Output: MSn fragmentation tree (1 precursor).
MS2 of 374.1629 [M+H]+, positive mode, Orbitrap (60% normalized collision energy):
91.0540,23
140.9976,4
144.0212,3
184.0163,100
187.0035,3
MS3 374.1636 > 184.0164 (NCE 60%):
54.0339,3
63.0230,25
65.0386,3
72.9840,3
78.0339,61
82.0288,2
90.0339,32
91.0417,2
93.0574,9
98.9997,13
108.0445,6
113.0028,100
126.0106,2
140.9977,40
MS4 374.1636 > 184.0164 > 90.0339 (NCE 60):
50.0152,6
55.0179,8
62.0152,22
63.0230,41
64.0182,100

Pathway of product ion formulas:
C20H25ClN3O2+ -(C12H18N2)-> C8H7ClNO2+ -(C2H3ClO2)-> C6H4N+
1. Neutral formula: C20H24ClN3O2
2. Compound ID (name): Clebopride
3. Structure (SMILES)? COc1cc(N)c(Cl)cc1C(=O)NC1CCN(Cc2ccccc2)CC1
